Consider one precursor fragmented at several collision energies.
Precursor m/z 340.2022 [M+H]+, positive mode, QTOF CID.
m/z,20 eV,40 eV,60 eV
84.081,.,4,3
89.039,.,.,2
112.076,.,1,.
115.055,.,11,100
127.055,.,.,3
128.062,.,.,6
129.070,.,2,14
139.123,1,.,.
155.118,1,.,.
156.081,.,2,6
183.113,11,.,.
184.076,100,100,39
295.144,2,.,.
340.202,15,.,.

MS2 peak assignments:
184.076 C12H10NO+, 183.113 C9H15N2O2+
Formula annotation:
C20H25N3O2
What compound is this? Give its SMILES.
CCNC(=O)C1CCCN(C(=O)c2ccc(-c3ccccc3)n2C)C1
